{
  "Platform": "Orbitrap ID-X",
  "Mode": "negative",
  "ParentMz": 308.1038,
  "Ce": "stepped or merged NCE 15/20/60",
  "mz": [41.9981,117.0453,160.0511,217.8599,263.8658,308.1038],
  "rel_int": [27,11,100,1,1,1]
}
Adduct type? [M-H]-
Anyone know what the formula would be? C17H15N3O3
Q: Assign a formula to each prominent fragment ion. 160.0511 C8H6N3O-, 117.0453 C7H5N2-, 41.9981 CNO-
Determine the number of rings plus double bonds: 12
Canonical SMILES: O=C(NCC(C(=O)O)c1ccccc1)c1cnn2ccccc12
